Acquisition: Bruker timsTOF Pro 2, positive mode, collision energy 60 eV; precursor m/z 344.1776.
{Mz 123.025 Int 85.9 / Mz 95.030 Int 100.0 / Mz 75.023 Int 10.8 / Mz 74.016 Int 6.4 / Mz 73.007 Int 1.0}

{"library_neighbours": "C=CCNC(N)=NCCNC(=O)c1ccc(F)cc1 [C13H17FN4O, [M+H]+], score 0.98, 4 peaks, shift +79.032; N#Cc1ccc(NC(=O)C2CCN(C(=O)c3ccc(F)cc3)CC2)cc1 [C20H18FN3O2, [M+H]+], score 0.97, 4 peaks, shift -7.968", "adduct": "[M+H]+", "neutral_mass": "343.1696", "formula": "C19H22FN3O2", "precursor_ion": "C19H23FN3O2+", "groups": "amide, benzene ring, pyrrolidine, aryl fluoride", "smiles": "CC(C)c1noc(C23CCCC2CN(C(=O)c2ccc(F)cc2)C3)n1"}
